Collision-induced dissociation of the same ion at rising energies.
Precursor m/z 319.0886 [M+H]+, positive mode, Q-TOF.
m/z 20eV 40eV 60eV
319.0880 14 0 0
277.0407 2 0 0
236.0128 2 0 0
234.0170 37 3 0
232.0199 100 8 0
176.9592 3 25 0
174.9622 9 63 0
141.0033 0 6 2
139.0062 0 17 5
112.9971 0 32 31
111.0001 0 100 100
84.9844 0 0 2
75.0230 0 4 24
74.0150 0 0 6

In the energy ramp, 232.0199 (C9H11ClNO2S+) starts as the base peak and 111.0001 (C6H4Cl+) ends as it.
Top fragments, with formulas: 232.0199 C9H11ClNO2S+, 174.9622 C6H4ClO2S+, 111.0001 C6H4Cl+, 75.0230 C6H3+
Molecular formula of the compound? C13H19ClN2O3S
Enter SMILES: CCN(CC(=O)NC(C)C)S(=O)(=O)c1ccccc1Cl
